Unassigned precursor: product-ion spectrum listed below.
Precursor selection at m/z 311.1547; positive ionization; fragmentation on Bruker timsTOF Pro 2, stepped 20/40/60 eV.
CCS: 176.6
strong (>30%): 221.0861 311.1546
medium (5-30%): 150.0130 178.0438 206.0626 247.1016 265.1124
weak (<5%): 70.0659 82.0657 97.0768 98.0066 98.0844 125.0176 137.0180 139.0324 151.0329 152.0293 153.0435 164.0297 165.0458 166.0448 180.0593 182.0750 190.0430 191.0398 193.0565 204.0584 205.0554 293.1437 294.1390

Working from [M+H]+: M = 311.1547 - 1.0073 = 310.1474 Da.
Within 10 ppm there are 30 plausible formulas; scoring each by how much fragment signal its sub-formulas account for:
C14H22N4O2S +3.5 ppm, 97%
C10H22N4O7 -4.6 ppm, 84%
C16H20F2N2O2 -6.0 ppm, 91%
Selected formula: C14H22N4O2S (error +3.5 ppm, RDBE 6).
Given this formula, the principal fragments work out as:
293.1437 C14H21N4OS+, loss of water (H2O)
265.1124 C12H17N4OS+, loss of ethanol (C2H6O)
247.1016 C12H15N4S+, loss of C2H8O2
221.0861 C10H13N4S+, loss of C4H10O2
178.0438 C8H8N3S+, loss of C6H15NO2
150.0130 C6H4N3S+, loss of C8H19NO2
70.0659 C4H8N+, loss of C10H15N3O2S
These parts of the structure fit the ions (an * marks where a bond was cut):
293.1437 *C(COCC)CN1CCN(c2snc(C)c2C#N)CC1
265.1124 *CC(O)CN1CCN(c2snc(C)c2C#N)CC1
247.1016 *CC(*)CN1CCN(c2snc(C)c2C#N)CC1
221.0861 *CN1CCN(c2snc(C)c2C#N)CC1
The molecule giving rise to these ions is C(#N)c1c(C)nsc1N1CCN(CC(O)COCC)CC1 (C14H22N4O2S).
Note: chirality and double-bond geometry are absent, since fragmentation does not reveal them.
